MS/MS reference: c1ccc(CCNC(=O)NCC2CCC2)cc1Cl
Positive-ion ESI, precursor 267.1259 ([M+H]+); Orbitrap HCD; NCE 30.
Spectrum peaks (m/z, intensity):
69.070: 92 <C5H9+>
86.096: 84 <C5H12N+>
103.054: 22 <C8H7+>
139.031: 999 <C8H8Cl+>
156.057: 229 <C8H11ClN+>
267.127: 26 <C14H20ClN2O+>
